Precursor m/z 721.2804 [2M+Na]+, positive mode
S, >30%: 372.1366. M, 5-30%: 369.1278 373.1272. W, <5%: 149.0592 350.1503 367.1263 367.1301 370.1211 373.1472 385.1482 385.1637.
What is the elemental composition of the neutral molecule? C17H23N3O3S. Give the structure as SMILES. COc1ccc(C)cc1S(=O)(=O)N1CCC(c2ccnn2C)CC1. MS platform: Bruker timsTOF Pro 2. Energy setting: 40 eV. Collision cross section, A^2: 273.5.
